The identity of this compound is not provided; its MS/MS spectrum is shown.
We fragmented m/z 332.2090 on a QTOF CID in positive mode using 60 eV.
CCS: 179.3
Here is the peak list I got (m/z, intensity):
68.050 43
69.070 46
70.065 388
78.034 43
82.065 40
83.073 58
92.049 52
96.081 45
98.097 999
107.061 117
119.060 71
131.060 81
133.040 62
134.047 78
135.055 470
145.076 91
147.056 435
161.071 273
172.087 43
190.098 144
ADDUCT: [M+H]+
NEUTRAL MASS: 331.2008
PRECURSOR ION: C17H26N5O2+
FRAGMENTS: 190.098 C10H12N3O+, 161.071 C9H9N2O+, 147.056 C8H7N2O+, 145.076 C9H9N2+, 135.055 C7H7N2O+, 107.061 C6H7N2+, 98.097 C6H12N+, 70.065 C4H8N+
FORMULA: C17H25N5O2
SMILES: CC1(C(=O)N2CCN(c3ncccc3C(N)=O)CC2)CCCNC1
